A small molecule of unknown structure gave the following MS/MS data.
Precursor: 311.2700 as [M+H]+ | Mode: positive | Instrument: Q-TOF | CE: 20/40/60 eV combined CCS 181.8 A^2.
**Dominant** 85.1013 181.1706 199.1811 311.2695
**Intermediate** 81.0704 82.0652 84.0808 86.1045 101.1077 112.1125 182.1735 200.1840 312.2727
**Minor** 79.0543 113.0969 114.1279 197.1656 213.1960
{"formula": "C18H34N2O2", "name": "4-methyl-N-{[1-(2,2,3-trimethylbutanoyl)pyrrolidin-3-yl]methyl}pentanamide", "smiles": "CC(C)CCC(=O)NCC1CCN(C(=O)C(C)(C)C(C)C)C1"}
